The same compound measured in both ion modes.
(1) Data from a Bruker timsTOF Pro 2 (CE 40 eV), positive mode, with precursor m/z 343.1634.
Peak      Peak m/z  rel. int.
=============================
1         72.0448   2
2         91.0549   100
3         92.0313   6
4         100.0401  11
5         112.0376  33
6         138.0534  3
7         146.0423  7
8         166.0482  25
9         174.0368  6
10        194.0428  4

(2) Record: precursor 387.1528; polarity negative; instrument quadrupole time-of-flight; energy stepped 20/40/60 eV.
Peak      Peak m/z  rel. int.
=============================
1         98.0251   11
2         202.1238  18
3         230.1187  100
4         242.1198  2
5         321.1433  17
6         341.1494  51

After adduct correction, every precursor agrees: 342.1561 from 343.1634 as [M+H]+, 342.1546 from 387.1528 as [M+HCOO]-.
Chemical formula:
C17H21F3N2O2
Can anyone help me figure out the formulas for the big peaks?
from the [M+HCOO]- precursor, 341.1494 C17H20F3N2O2-, 230.1187 C14H16NO2-, 202.1238 C13H16NO-, 98.0251 C4H4NO2-
What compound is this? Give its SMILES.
CC(CCc1ccccc1)NC(=O)C1CC(=O)N(CC(F)(F)F)C1
